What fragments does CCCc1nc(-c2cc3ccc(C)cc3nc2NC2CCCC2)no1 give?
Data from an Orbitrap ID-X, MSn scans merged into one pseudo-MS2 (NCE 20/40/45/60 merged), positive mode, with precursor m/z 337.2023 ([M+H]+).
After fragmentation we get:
- '103.0544' '2'
- '128.0496' '3'
- '130.0653' '17'
- '142.0528' '4'
- '143.0731' '3' [C10H9N+]
- '144.0809' '10' [C10H10N+]
- '155.0605' '12' [C10H7N2+]
- '156.0683' '3' [C10H8N2+]
- '171.0919' '13' [C11H11N2+]
- '184.0746' '9'
- '199.0980' '100' [C11H11N4+]
- '251.1291' '8' [C15H15N4+]
- '269.1397' '27' [C15H17N4O+]
- '337.2023' '49' [C20H25N4O+]
